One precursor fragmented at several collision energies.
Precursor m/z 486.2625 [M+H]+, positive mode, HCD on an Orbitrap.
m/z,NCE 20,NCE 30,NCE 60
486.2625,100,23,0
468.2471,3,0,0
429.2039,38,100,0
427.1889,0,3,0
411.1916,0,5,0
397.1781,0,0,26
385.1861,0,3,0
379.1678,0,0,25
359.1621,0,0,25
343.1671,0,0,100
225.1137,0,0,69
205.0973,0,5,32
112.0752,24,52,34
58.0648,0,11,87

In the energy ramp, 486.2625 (C27H32N7O2+) starts as the base peak and 343.1671 (C20H19N6+) ends as it.
- Formula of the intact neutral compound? C27H31N7O2
- To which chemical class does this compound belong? Benzene and substituted derivatives / Anilides
- Structure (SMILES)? C=CC(=O)Nc1cc(Nc2nccc(-c3cn(C)c4ccccc34)n2)c(OC)cc1N(C)CCNC
